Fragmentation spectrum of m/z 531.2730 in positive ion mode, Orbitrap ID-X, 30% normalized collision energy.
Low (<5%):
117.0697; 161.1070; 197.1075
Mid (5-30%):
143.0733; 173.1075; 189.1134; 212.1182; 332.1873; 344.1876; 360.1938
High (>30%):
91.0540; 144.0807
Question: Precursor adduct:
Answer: [M+H]+
Question: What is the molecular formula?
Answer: C30H30N10
Question: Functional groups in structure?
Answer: tertiary amine; benzene ring
Question: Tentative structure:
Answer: c1c(CN(Cc2cn(Cc3ccccc3)nn2)Cc2cn(Cc3ccccc3)nn2)nnn1Cc1ccccc1
